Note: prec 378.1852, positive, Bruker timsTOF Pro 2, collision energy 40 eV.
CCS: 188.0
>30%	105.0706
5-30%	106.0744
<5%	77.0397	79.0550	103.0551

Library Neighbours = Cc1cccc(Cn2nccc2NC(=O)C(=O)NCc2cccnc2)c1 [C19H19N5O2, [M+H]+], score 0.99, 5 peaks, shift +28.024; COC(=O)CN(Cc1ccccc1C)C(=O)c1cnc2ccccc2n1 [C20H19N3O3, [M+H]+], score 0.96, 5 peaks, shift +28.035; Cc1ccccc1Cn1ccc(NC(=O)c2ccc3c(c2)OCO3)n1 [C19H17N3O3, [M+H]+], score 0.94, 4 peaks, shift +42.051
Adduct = [M+H]+
Neutral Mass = 377.1773
Formula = C19H27N3O3S
Fragments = 105.0706 C8H9+, 103.0551 C8H7+, 79.0550 C6H7+, 77.0397 C6H5+
Smiles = C#CCN(Cc1ccc(C)cc1)C(=O)NC1CCN(S(=O)(=O)CC)CC1
